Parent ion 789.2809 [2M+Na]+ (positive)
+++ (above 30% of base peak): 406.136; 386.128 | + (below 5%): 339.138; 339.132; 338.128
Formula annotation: C18H20F3N3O3
Molecule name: 1-(3-{3-[5-(difluoromethoxy)-2-fluorophenyl]-1,2,4-oxadiazol-5-yl}piperidin-1-yl)butan-1-one
SMILES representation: CCCC(=O)N1CCCC(c2nc(-c3cc(OC(F)F)ccc3F)no2)C1
Instrument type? Bruker timsTOF Pro 2
CE: 60 eV
Collision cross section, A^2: 261.1
